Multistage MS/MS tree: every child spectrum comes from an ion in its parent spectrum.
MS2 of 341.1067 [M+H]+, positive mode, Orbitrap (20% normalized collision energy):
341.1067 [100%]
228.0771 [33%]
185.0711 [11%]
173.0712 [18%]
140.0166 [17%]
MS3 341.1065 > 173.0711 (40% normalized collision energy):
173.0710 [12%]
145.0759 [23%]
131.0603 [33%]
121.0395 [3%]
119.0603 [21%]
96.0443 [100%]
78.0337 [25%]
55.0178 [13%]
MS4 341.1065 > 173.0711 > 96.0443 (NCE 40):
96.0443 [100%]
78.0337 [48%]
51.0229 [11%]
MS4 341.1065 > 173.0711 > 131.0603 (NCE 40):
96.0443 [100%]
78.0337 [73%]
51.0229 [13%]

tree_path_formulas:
C17H17N4O2S+ -(C7H8N2OS)-> C10H9N2O+ -(C2H2O)-> C8H7N2+
FORMULA	C17H16N4O2S
SMILES	C1Cc2nc3ccccn3c(=O)c2CN1C(=O)c1sc(C)nc1C
